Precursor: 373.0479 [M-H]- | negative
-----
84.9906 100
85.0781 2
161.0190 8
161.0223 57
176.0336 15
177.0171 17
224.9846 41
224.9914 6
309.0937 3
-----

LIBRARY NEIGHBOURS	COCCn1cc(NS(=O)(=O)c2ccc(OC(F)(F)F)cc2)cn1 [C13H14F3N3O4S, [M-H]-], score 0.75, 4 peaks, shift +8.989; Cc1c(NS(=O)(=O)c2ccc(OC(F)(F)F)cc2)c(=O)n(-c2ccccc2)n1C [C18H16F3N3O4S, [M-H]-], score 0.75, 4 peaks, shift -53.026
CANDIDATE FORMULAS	C15H13F3N2O4S (+1.0 ppm), C13H15F5N2OS2 (+1.6 ppm), C12H21Cl2FN4S2 (-4.5 ppm), C12H15Cl2F3N4O2 (+7.4 ppm), C20H13ClF2O3 (+8.1 ppm); 186 CHNOPSFCl formulas within 10 ppm
FORMULA	C15H13F3N2O4S
PRECURSOR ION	C15H12F3N2O4S-
SMILES	c1(OC(F)(F)F)ccc(S(=O)(=O)N(C)c2ccccc2C(N)=O)cc1
NAME	2-[N-methyl-4-(trifluoromethoxy)benzenesulfonamido]benzamide
INSTRUMENT	Bruker timsTOF Pro 2
COLLISION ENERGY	40 eV
CCS	173.6
